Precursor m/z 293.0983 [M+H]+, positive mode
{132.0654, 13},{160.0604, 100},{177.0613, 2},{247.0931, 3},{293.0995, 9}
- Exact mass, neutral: 292.0907
- Formula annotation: C10H16N2O8
- Give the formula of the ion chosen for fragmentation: C10H17N2O8+
- Fragmentation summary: 160.0604 C6H10NO4+; 132.0654 C5H10NO3+
- m/z 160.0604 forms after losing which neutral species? C4H7NO4
- Likely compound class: Tetracarboxylic acids and derivatives
- Biosynthetic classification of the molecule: Amino acids and Peptides / Small peptides / Aminoacids
- Write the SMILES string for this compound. O=C(O)CN(CCN(CC(=O)O)CC(=O)O)CC(=O)O
- Which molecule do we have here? EDTA
- MS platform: Orbitrap ID-X
- Which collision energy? NCE 15%
